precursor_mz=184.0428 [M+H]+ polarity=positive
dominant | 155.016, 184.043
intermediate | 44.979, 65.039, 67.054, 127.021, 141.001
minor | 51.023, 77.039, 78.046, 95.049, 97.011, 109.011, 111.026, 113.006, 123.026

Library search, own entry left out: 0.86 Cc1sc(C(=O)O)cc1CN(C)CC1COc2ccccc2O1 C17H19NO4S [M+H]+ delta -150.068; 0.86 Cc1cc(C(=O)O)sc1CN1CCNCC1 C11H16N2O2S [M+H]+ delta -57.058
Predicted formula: C8H9NO2S
Which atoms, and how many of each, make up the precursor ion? C8H10NO2S+
Top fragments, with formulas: 155.016 C7H7O2S+; 141.001 C6H5O2S+; 127.021 C6H7OS+; 109.011 C6H5S+
Structure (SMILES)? O=C(O)c1cc2c(s1)CCNC2
Instrument: Orbitrap ID-X, MSn scans merged into one pseudo-MS2
CE: merged NCE 20/30/40/60
